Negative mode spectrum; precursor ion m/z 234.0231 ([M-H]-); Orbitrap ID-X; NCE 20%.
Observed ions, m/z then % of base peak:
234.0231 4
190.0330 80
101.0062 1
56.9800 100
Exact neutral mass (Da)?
235.0303
Give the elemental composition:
C11H9NO3S
Peak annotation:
190.0330 C10H8NOS-
Losses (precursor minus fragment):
CO2 (carbon dioxide) to 190.0330
Molecular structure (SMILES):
COc1ccc(-c2ncc(C(=O)O)s2)cc1
